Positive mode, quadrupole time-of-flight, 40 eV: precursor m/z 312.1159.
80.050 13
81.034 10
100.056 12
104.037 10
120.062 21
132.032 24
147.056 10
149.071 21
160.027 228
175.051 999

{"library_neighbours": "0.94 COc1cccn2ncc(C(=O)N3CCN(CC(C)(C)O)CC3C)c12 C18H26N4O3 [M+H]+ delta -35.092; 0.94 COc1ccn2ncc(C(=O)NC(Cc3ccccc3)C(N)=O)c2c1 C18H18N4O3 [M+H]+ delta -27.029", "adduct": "[M+H]+", "neutral_mass": "311.1081", "formula": "C14H15F2N3O3", "smiles": "COc1cccn2ncc(C(=O)N3CC(O)CC(F)(F)C3)c12"}
